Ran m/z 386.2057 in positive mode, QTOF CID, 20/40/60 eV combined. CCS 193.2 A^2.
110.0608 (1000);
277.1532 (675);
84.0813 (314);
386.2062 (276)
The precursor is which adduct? [M+H]+. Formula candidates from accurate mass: C22H28FN3S (-1.0 ppm), C19H26F3N3O2 (+1.8 ppm), C22H25F2N3O (+4.8 ppm), C19H32FN3S2 (-9.7 ppm); 62 CHNOPSFCl formulas within 10 ppm. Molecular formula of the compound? C19H26F3N3O2. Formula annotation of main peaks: 277.1532 C13H20F3N2O+; 84.0813 C5H10N+. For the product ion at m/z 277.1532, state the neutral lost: C6H7NO. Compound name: 4-[(3-methylpyridin-4-yl)oxy]-N-[3-(trifluoromethyl)cyclohexyl]piperidine-1-carboxamide. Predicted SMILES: Cc1cnccc1OC1CCN(C(=O)NC2CCCC(C(F)(F)F)C2)CC1.
